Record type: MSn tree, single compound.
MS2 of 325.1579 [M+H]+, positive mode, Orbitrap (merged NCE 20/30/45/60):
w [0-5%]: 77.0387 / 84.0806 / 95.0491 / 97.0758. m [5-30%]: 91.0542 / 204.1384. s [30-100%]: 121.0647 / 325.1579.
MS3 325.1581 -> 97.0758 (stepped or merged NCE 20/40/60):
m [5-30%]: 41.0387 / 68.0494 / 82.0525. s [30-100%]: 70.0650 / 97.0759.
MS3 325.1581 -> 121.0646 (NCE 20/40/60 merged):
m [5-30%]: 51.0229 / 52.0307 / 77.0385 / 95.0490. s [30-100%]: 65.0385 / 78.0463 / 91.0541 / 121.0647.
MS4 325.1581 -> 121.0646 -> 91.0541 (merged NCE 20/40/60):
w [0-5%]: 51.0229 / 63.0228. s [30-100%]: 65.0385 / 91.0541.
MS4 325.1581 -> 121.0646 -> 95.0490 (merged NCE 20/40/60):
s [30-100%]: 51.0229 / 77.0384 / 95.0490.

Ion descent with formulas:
C16H25N2O3S+ -(C11H16O3S)-> C5H9N2+
C16H25N2O3S+ -(C8H16N2O2S)-> C8H9O+ -(CH2O)-> C7H7+
C16H25N2O3S+ -(C8H16N2O2S)-> C8H9O+ -(C2H2)-> C6H7O+
Q: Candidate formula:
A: C16H24N2O3S
Q: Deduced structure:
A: COc1cccc(CN2CCCC(NS(=O)(=O)C3CC3)C2)c1
